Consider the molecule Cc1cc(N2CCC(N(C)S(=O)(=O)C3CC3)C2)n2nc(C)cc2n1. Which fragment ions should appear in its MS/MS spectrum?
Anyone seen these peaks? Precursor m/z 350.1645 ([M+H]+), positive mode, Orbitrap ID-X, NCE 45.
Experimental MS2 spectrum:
70.065 3 C4H8N+
82.065 12 C5H8N+
83.073 17 C5H9N+
147.079 7 C8H9N3+
149.107 4
163.097 8 C8H11N4+
164.105 6
175.098 100 C9H11N4+
176.105 64 C9H12N4+
188.105 5 C10H12N4+
189.113 10 C10H13N4+
201.113 12 C11H13N4+
202.121 6 C11H14N4+
203.129 6 C11H15N4+
215.129 5 C12H15N4+
217.132 7
230.140 28 C12H16N5+
244.155 13 C13H18N5+
245.163 6
350.164 60 C16H24N5O2S+
